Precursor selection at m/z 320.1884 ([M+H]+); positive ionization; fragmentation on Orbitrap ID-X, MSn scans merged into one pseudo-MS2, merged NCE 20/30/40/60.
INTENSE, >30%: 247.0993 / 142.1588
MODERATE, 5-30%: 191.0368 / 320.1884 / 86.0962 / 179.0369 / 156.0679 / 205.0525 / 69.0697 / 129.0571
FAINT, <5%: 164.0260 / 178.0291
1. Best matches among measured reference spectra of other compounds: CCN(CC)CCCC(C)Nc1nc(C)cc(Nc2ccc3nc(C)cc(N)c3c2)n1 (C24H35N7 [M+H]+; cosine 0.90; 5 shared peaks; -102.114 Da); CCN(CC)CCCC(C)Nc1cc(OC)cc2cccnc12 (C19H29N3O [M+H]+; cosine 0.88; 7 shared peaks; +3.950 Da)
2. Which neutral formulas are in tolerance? C16H22FN5O (+0.9 ppm), C18H26ClN3 (-1.3 ppm), C15H29NO4S (-1.9 ppm), C16H30FNS2 (+2.4 ppm), C11H22F5N5 (+5.0 ppm); 10 CHNOPSFCl formulas within 5 ppm
3. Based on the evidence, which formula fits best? C18H26ClN3
4. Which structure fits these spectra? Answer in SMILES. CCN(CC)CCCC(C)Nc1ccnc2cc(Cl)ccc12
5. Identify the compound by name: Chloroquine
